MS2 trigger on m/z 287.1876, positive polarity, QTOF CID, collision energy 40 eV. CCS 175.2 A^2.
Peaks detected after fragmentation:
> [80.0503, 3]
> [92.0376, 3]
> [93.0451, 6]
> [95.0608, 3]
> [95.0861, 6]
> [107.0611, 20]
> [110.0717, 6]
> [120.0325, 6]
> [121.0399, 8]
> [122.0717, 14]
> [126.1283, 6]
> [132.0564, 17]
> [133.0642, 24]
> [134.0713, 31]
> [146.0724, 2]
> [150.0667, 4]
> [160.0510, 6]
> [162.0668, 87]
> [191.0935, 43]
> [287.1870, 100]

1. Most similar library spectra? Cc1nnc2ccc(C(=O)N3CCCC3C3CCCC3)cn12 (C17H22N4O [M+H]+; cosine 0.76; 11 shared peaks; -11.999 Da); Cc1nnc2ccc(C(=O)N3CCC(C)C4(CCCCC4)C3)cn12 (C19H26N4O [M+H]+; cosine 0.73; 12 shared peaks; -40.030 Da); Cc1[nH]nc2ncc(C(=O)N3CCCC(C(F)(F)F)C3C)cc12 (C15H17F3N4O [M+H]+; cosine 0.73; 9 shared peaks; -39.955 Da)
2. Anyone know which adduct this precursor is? [M+H]+
3. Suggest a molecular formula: C16H22N4O
4. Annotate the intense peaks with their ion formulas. 191.0935 C9H11N4O+, 162.0668 C8H8N3O+, 134.0713 C7H8N3+, 132.0564 C7H6N3+, 95.0861 C7H11+
5. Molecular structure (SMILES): Cc1nnc2ccc(C(=O)N(C)CC3CCCCC3)cn12
